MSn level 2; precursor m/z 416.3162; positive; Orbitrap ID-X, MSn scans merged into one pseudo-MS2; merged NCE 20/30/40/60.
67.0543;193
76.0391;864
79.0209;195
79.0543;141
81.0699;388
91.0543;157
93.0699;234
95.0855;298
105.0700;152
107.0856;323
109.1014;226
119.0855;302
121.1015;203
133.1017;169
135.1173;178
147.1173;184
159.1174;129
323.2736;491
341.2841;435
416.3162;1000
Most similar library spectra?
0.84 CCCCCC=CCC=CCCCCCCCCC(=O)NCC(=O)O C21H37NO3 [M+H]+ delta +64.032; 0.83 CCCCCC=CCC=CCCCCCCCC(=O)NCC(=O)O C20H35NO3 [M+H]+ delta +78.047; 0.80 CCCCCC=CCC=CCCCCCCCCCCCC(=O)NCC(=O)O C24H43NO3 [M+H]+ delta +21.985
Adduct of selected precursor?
[M+H-H2O]+
Possible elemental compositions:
C26H43NO4 (+0.6 ppm), C27H39N5 (-2.4 ppm), C21H44ClN5O2 (+2.6 ppm), C19H40FN7O3 (+4.2 ppm); 11 CHNOPSFCl formulas within 5 ppm
What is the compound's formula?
C26H43NO4
Formula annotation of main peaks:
341.2841 C24H37O+, 323.2736 C24H35+, 76.0391 C2H6NO2+
Count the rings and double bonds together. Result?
6
Assign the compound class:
Lipids and lipid-like molecules > Steroids and steroid derivatives
What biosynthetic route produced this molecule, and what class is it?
Terpenoids > Steroids > Cholane steroids
Proposed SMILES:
CC(CCC(=O)NCC(=O)O)C1CCC2C3CCC4CC(O)CCC4(C)C3CCC12C
Known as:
Glycolithocholic acid
